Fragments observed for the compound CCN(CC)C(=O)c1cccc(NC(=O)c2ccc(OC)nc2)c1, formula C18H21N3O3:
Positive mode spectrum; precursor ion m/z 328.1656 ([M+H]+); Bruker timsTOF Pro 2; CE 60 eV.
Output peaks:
	80.0497 : 7 = C5H6N+
	81.0336 : 2 = C5H5O+
	93.0210 : 9 = C5H3NO+
	95.0132 : 28
	108.0448 : 25 = C6H6NO+
	136.0396 : 100 = C7H6NO2+
	184.0637 : 2 = C11H8N2O+
CCS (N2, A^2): 184.5
